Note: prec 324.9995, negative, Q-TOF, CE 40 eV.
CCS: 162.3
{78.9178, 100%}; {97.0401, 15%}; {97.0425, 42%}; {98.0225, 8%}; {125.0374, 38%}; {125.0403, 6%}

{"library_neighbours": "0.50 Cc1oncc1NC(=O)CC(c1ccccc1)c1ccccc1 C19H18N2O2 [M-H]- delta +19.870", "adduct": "[M-H]-", "neutral_mass": "326.0066", "formula": "C13H12BrFN2O2", "fragments": "125.0374 C5H5N2O2-; 97.0401 C4H5N2O-; 78.9178 Br-", "smiles": "Cc1oncc1NC(=O)CCc1cc(F)ccc1Br"}
